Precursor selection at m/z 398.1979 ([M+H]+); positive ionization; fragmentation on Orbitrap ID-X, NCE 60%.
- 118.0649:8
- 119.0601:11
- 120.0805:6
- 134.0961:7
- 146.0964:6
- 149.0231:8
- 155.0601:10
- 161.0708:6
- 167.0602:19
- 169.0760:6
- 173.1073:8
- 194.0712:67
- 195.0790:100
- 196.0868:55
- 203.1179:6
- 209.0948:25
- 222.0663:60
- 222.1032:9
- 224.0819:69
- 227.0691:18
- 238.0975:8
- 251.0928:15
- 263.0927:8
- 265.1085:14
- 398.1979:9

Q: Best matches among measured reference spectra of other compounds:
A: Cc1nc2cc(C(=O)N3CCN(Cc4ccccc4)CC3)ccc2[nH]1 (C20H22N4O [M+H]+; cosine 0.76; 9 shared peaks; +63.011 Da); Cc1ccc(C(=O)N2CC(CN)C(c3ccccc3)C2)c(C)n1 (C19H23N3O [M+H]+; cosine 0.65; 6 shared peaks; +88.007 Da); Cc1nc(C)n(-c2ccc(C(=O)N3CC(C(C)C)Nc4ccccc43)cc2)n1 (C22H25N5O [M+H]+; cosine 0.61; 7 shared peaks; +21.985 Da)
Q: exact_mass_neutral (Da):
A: 397.1903
Q: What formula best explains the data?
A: C24H23N5O
Q: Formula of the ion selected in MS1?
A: C24H24N5O+
Q: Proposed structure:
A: c1cc(C(=O)N2CCN(c3ccccc3C)CC2)cnc1-n1cnc2ccccc21
